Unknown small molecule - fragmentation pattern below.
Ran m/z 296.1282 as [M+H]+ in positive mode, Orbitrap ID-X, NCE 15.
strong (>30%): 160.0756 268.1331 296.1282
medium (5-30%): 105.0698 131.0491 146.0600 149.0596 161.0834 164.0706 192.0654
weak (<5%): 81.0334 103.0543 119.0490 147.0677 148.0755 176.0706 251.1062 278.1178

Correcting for [M+H]+, the parent compound comes out at 296.1282 - 1.0073 = 295.1209 Da.
Note: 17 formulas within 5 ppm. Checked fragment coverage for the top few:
C9H19FN5O3P -0.1 ppm, 71%
C18H17NO3 +0.3 ppm, 100%
C8H15F2N7O3 +1.6 ppm, 97%
C11H17N7OS -2.1 ppm, 80%
Fragment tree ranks C18H17NO3 first (+0.3 ppm, RDBE 11).
Assigned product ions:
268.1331 C17H18NO2+, loss of carbon monoxide (CO)
164.0706 C9H10NO2+, loss of C9H8O
160.0756 C10H10NO+, loss of C8H8O2
131.0491 C9H7O+, loss of C9H11NO2
105.0698 C8H9+, loss of C10H9NO3
The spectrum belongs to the C18H17NO3 compound O=C(O)c1ccc(CCNC(=O)C2Cc3ccccc32)cc1.
